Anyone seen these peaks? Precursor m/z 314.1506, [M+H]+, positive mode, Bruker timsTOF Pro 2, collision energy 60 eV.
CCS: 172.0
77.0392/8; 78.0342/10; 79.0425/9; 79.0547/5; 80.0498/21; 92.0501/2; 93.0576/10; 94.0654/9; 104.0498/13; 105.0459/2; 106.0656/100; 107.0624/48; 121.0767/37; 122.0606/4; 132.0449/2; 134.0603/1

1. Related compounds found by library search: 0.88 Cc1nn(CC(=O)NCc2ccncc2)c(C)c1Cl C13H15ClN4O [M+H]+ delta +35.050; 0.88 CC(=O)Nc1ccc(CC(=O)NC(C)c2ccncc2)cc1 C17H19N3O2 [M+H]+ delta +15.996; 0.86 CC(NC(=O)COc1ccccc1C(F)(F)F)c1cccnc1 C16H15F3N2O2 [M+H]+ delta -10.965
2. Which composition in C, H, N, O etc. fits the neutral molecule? C17H19N3O3
3. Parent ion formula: C17H20N3O3+
4. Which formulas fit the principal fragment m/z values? 121.0767 C7H9N2+; 107.0624 C6H7N2+; 106.0656 C7H8N+
5. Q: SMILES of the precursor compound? c1cnccc1CCC(=O)NC(CC(=O)OC)c1ccncc1
